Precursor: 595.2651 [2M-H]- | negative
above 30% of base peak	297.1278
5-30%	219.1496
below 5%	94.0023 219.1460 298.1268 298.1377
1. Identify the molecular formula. C14H22N2O3S
2. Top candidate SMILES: CC(C)(C)c1ccc(C(=O)NCCNS(C)(=O)=O)cc1
3. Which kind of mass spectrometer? Bruker timsTOF Pro 2
4. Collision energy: 40 eV
5. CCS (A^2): 240.8
